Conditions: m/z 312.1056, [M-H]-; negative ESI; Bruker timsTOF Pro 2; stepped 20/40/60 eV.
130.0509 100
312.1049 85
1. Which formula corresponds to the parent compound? C15H17F2NO4
2. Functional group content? carboxylic acid; amide; benzene ring; morpholine; aryl fluoride
3. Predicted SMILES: O=C(O)C1CN(C(=O)CCCc2ccc(F)c(F)c2)CCO1
4. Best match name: 4-[4-(3,4-difluorophenyl)butanoyl]morpholine-2-carboxylic acid
